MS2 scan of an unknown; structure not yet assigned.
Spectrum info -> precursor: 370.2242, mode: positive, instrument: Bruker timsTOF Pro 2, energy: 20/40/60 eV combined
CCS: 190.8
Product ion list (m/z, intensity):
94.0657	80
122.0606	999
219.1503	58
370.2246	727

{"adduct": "[M+H]+", "formula": "C20H27N5O2", "smiles": "COc1ccc(CN2CCCC(N(Cc3cncnc3)C(C)=O)CC2)cn1"}
